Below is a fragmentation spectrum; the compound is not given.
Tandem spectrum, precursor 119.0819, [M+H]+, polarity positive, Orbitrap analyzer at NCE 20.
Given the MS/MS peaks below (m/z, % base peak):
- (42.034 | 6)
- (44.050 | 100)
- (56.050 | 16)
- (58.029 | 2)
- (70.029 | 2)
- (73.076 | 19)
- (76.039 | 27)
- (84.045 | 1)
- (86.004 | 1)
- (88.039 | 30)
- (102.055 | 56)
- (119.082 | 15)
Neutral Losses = H3N (ammonia) to 102.055; CH5N (methylamine) to 88.039; CH2O2 (formic acid (or H2O + CO)) to 73.076; C2H5NO2 (glycine) to 44.050
Formula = C4H10N2O2
Class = Carboxylic acids and derivatives
Smiles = CNCC(N)C(=O)O
Name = alpha-Amino-beta-methylaminopropionic acid
Main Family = Cycadaceae
